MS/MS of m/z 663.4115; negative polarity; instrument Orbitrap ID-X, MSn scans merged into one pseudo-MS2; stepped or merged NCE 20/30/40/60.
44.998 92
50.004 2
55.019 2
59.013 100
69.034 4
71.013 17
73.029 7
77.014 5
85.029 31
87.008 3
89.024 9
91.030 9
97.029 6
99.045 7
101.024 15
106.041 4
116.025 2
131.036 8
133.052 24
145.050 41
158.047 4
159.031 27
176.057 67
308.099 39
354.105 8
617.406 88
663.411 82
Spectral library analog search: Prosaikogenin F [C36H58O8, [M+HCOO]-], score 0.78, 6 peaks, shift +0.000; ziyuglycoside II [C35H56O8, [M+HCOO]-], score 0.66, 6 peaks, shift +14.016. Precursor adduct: [M+HCOO]-. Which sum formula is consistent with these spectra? C36H58O8. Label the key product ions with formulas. 617.406 C36H57O8-; 145.050 C6H9O4-; 101.024 C4H5O3-; 89.024 C3H5O3-; 85.029 C4H5O2-; 71.013 C3H3O2-; 59.013 C2H3O2-; 44.998 CHO2-. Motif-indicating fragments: 59.013 = acetate or sugar cross-ring ion. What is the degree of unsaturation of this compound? 8. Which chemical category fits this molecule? Lipids and lipid-like molecules > Prenol lipids. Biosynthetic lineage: Terpenoids; Triterpenoids; Oleanane triterpenoids. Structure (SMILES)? C1(O)C(C)OC(OC2CCC3(C)C(CCC4(C)C3C=CC3=C5CC(C)(C)CCC5(CO)C(O)CC34C)C2(C)CO)C(O)C1O. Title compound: Prosapogenin D. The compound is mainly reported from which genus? Bupleurum.
